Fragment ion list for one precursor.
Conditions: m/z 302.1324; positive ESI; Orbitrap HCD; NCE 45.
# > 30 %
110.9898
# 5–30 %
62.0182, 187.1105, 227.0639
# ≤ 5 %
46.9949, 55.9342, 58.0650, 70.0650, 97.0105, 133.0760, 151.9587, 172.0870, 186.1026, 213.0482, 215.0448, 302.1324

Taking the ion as [M+H]+, the neutral mass is 302.1324 - 1.0073 = 301.1251 Da.
My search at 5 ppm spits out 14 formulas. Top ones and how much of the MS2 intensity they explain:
C16H19N3OS +0.8 ppm, 97%
C8H23N5O3S2 +3.0 ppm, 22%
C13H20FN3O2S -3.0 ppm, 88%
C14H24NO2PS -4.7 ppm, 83%
Most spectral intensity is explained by C16H19N3OS; it sits at +0.8 ppm with RDBE 9.
Candidate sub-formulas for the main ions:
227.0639 C13H11N2S+, loss of C3H9NO
187.1105 C11H13N3+, loss of C5H7OS
110.9898 C5H3OS+, loss of C11H17N3
70.0650 C4H8N+, loss of C12H12N2OS
Compound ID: N-[2-(4-methylpiperazin-1-yl)phenyl]thiophene-2-carboxamide; molecular formula C16H19N3OS; SMILES C(=O)(Nc1ccccc1N1CCN(C)CC1)c1cccs1
